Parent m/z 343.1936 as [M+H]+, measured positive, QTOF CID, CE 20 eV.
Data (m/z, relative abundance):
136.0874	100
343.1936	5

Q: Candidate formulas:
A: C19H23FN4O (+2.1 ppm), C14H32ClN2O3P (+7.1 ppm), C14H30O9 (-7.8 ppm); 42 CHNOPSFCl formulas within 10 ppm
Q: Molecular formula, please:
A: C19H23FN4O
Q: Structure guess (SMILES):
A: Cn1ncc2c1CCNC2C(=O)N1CCC(c2ccccc2F)CC1
